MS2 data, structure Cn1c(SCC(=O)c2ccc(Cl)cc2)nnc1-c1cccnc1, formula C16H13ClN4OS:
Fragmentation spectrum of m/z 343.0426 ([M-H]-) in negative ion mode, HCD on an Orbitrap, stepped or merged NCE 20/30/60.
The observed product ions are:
55.030 ... 86%; 56.980 ... 12% "C2HS-"; 57.975 ... 18%; 161.035 ... 9%; 170.967 ... 10%; 177.023 ... 27%; 182.967 ... 10% "C8H4ClOS-"; 184.982 ... 10%; 189.023 ... 100%; 203.039 ... 13% "C9H7N4S-"; 204.046 ... 31%; 313.031 ... 24% "C15H10ClN4S-"; 328.018 ... 25% "C15H9ClN4OS-"; 343.041 ... 55% "C16H12ClN4OS-"
